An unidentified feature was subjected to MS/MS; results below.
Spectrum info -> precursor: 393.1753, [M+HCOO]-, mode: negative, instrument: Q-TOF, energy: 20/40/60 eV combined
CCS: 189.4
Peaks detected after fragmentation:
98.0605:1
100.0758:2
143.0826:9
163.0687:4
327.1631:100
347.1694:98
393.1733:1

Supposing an [M+HCOO]- ion, M works out to 393.1753 - 44.9982 = 348.1771 Da.
Formula: C15H23F3N4O2, -0.6 ppm, RDBE 5 (one of 42 candidates at 10 ppm).
So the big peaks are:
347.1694 C15H22F3N4O2-, loss of formic acid from the adduct (CH2O2)
327.1631 C15H21F2N4O2-, loss of CH3FO2
143.0826 C6H11N2O2-, loss of C10H13F3N2O2
With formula C15H23F3N4O2, the structure that explains the spectrum is Cc1nn(CC(F)(F)F)c(C)c1C(C)NC(=O)N1CCCC1CO.
Some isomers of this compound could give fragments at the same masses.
